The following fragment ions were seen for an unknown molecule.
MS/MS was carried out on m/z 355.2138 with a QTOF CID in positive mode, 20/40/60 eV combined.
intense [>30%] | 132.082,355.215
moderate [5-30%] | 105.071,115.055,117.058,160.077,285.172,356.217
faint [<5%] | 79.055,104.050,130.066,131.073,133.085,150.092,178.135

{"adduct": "[M+H]+", "formula": "C20H26N4O2", "groups": "amide, pyridine, piperidine", "smiles": "CC(C)c1nc(C2CCCN(C(=O)c3ccc4c(n3)CCCC4)C2)no1"}
